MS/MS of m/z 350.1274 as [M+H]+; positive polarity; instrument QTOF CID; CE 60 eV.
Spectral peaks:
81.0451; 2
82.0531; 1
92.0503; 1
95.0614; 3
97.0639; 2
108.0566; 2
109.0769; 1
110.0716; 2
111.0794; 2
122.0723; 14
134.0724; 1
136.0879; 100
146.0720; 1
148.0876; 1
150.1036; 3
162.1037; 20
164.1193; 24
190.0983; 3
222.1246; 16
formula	C17H20ClN3O3
name	methyl 3-[1-(3-chlorophenoxy)ethyl]-5H,6H,7H,8H,9H-[1,2,4]triazolo[4,3-a]azepine-7-carboxylate
smiles	C1CC(C(=O)OC)CCn2c1nnc2C(C)Oc1cccc(Cl)c1
